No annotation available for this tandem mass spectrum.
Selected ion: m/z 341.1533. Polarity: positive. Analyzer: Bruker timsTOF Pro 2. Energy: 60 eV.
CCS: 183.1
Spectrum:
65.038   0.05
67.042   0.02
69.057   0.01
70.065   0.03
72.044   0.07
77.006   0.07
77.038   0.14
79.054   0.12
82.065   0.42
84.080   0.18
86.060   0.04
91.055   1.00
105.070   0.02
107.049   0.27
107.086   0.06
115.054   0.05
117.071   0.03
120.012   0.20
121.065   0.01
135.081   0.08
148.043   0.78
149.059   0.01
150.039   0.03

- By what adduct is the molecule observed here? [M+H]+
- Neutral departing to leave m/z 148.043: C11H15NO2
- Which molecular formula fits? C16H24N2O4S
- Unsaturation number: 6
- SMILES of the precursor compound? CCOc1ccccc1CNC(=O)CC1CS(=O)(=O)CCN1C
